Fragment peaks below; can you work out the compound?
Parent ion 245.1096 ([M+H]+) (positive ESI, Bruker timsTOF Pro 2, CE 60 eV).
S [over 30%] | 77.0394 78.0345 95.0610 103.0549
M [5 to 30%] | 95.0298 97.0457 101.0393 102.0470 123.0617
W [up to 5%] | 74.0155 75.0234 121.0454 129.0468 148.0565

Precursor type [M+H]+; M(neutral) = 245.1096 - 1.0073 = 244.1023 Da.
Formula: C14H13FN2O, +4.6 ppm, RDBE 9 (one of 14 candidates at 10 ppm).
Proposed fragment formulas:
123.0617 C8H8F+, loss of C6H6N2O
121.0454 C8H6F+, loss of C6H8N2O
102.0470 C8H6+, loss of C6H8FN2O
97.0457 C6H6F+, loss of C8H8N2O
95.0298 C6H4F+, loss of C8H10N2O
75.0234 C6H3+, loss of C8H11FN2O
Fragment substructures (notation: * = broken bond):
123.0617 *C(C)c1cccc(F)c1
121.0454 *C(C)c1cccc(F)c1
102.0470 *c1cccc(C(*)C)c1
97.0457 *c1cccc(F)c1
Verdict: 2-(3-fluorophenyl)-N-(pyridin-2-yl)propanamide, formula C14H13FN2O, SMILES CC(C(=O)Nc1ccccn1)c1cccc(F)c1.
